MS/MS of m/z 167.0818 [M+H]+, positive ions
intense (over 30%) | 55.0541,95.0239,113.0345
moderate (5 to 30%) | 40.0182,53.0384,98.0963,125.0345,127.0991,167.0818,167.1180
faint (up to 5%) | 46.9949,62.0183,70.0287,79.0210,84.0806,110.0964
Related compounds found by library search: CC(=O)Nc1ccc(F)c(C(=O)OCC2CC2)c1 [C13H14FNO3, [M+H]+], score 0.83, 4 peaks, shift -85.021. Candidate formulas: C8H10N2O2 (+1.8 ppm). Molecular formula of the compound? C8H10N2O2. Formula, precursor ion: C8H11N2O2+. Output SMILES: O=C(O)c1ccnn1CC1CC1. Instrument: Orbitrap ID-X, MSn scans merged into one pseudo-MS2. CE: NCE 20/30/40/60 merged.
